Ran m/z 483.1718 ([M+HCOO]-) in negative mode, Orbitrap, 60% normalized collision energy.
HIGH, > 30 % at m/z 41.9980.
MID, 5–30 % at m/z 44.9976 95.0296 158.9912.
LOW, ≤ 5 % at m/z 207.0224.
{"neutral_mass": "438.1737", "precursor_ion": "C21H28FN4O6S-", "formula": "C20H27FN4O4S", "groups": "amide, sulfone, tertiary amine, benzene ring, piperidine, aryl fluoride", "name": "3-[2-(4-FLUOROBENZENESULFONYL)ETHYL]-N-[3-(3-METHYLPIPERIDIN-1-YL)PROPYL]-1,2,4-OXADIAZOLE-5-CARBOXAMIDE", "smiles": "CC1CCCN(CCCNC(=O)c2nc(CCS(=O)(=O)c3ccc(F)cc3)no2)C1"}
